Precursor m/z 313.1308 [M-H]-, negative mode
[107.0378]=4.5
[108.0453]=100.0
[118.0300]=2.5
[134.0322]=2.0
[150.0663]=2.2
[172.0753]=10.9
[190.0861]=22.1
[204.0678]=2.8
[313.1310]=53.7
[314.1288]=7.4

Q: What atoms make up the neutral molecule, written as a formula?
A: C16H18N4O3
Q: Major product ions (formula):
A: 190.0861 C11H12NO2-; 172.0753 C11H10NO-; 108.0453 C6H6NO-
Q: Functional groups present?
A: amide, lactam, phenol, benzene ring, pyrazole
Q: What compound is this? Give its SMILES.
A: Cn1cc(N2CC(C(=O)Nc3ccccc3O)CCC2=O)cn1
Q: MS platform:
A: Bruker timsTOF Pro 2
Q: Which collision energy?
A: 20/40/60 eV combined
Q: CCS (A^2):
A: 185.2
